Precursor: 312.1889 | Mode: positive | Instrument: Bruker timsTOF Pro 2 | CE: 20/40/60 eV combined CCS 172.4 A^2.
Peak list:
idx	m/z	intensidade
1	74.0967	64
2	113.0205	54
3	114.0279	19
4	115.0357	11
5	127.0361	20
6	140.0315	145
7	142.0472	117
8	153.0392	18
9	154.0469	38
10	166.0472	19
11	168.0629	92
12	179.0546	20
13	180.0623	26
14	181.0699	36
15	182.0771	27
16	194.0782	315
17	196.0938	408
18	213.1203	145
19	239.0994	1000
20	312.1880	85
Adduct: [M+H]+. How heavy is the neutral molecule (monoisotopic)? 311.1809. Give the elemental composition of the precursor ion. C16H24F2N3O+. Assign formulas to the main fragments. 239.0994 C12H13F2N2O+, 196.0938 C11H12F2N+, 194.0782 C11H10F2N+. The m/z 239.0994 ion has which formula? C12H13F2N2O+. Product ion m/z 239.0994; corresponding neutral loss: C4H11N. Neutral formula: C16H23F2N3O. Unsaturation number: 6. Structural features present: aniline nitrogen; urea; benzene ring; pyrrolidine; aryl fluoride. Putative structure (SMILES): CCC(C)NC(=O)NCC1CCN(c2ccc(F)c(F)c2)C1. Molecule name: 3-(butan-2-yl)-1-{[1-(3,4-difluorophenyl)pyrrolidin-3-yl]methyl}urea.
